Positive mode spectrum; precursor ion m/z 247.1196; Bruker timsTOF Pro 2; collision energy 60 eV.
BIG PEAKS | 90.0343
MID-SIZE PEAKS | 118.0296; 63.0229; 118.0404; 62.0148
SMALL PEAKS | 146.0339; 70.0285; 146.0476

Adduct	[M+H]+
Candidate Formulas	C9H15FN4O3 (-2.0 ppm), C12H14N4O2 (+2.6 ppm), C7H15ClN8 (+6.1 ppm); 11 CHNOPSFCl formulas within 10 ppm
Formula	C12H14N4O2
Fragments	146.0339 C7H4N3O+; 118.0404 C6H4N3+
Smiles	CC1COCCN1C(=O)c1ccc2[nH]nnc2c1
